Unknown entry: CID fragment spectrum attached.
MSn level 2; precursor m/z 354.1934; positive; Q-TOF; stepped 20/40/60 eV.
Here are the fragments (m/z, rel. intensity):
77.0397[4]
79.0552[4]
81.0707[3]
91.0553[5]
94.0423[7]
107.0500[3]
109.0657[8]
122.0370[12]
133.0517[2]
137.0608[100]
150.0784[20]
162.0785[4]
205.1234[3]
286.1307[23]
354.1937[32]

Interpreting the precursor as [M+H]+ gives M = 354.1934 - 1.0073, i.e. 353.1861 Da.
Neutral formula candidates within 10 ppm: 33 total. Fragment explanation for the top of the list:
C16H24FN5O3 -0.6 ppm, 100%
C17H28N3O3P -2.0 ppm, 100%
C18H28ClN3O2 -2.5 ppm, 100%
C19H23N5O2 +2.7 ppm, 100%
Result: C19H23N5O2 (+2.7 ppm, RDBE 11). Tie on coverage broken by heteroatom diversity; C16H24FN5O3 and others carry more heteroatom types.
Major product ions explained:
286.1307 C14H16N5O2+, loss of C5H8
150.0784 C6H8N5+, loss of C13H16O2
137.0608 C8H9O2+, loss of C11H15N5
109.0657 C7H9O+, loss of C12H15N5O
91.0553 C7H7+, loss of C12H17N5O2; benzyl/tropylium
79.0552 C6H7+, loss of C13H17N5O2
77.0397 C6H5+, loss of C13H19N5O2; phenyl
We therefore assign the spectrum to COc1cccc(CNc2ncnc3c2cnn3C)c1OC1CCCC1, a compound of formula C19H23N5O2.
